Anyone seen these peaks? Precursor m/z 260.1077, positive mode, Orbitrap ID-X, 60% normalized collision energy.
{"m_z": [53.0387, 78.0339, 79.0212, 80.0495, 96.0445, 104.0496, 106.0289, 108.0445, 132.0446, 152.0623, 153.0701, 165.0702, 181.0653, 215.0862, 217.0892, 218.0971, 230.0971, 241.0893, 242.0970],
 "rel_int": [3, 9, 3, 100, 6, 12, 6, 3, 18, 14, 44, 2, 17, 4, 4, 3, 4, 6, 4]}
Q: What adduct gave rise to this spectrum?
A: [M+H]+
Q: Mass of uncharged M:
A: 259.0997
Q: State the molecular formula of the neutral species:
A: C18H13NO
Q: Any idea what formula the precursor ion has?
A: C18H14NO+
Q: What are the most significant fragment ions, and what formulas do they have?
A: 241.0893 C18H11N+; 181.0653 C13H9O+; 153.0701 C12H9+; 152.0623 C12H8+; 132.0446 C8H6NO+; 104.0496 C7H6N+; 80.0495 C5H6N+; 78.0339 C5H4N+
Q: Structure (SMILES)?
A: O=C(C=Cc1ccc2ccccc2c1)c1cccnc1
